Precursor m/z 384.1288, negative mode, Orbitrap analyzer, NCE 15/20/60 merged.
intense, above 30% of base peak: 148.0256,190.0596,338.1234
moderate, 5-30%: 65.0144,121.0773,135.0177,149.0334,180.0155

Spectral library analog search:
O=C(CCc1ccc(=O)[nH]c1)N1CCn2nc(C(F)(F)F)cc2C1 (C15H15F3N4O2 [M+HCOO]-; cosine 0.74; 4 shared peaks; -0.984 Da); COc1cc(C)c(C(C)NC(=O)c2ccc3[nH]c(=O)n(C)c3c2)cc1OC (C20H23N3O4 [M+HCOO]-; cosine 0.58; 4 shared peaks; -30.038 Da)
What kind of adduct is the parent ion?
[M+HCOO]-
Which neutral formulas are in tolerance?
C15H16F3N5O (-0.3 ppm), C14H27Cl2N3S (+1.0 ppm), C15H24F3NS2 (+1.1 ppm), C12H18ClN9O (-5.0 ppm); 24 CHNOPSFCl formulas within 5 ppm
Formula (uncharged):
C15H16F3N5O
Losses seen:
CH2O2 (formic acid from the adduct) to 338.1234
Please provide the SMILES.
Cc1cc(NC(=O)N2CCn3nc(C(F)(F)F)cc3C2)cc(C)n1
